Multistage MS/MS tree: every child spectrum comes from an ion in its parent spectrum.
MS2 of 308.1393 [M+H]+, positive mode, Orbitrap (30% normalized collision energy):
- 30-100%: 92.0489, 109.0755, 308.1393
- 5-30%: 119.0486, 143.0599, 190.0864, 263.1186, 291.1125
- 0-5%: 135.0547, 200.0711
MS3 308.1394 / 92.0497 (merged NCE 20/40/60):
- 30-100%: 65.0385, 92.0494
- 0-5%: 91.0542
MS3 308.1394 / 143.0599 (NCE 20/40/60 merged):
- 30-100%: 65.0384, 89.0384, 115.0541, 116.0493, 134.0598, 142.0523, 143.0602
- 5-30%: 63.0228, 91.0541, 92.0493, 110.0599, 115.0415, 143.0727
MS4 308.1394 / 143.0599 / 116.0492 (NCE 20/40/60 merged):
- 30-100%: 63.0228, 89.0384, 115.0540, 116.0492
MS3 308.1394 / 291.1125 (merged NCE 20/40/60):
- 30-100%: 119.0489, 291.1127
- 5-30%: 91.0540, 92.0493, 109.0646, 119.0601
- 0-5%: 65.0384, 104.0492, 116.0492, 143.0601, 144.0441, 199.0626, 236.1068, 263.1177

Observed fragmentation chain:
C18H18N3O2+, minus C12H12N2O2 gives C6H6N+
C18H18N3O2+, minus H3N gives C18H15N2O2+
1. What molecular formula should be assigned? C18H17N3O2
2. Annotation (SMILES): c1cncc(CNC(=O)Cc2cc(-c3ccc(C)cc3)on2)c1
